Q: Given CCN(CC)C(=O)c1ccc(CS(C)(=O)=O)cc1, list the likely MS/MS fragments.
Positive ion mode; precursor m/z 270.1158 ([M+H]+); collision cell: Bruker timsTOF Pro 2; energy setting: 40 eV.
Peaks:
	89.0389 10 <C7H5+>
	90.0469 55 <C7H6+>
	118.0417 100 <C8H6O+>
	191.1310 17 <C12H17NO+>
